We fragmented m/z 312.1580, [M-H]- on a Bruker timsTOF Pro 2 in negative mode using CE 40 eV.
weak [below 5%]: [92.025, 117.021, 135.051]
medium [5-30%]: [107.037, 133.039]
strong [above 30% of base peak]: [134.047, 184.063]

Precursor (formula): C15H18N7O-. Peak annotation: 184.063 C9H6N5-; 134.047 C5H4N5-. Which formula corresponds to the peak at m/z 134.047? C5H4N5-. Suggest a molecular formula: C15H19N7O. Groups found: methoxy, aniline nitrogen, pyrrolidine, imidazole, pyrimidine. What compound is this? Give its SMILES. COC1CC(c2nc(C)c(C)[nH]2)N(c2ncnc3nc[nH]c23)C1.
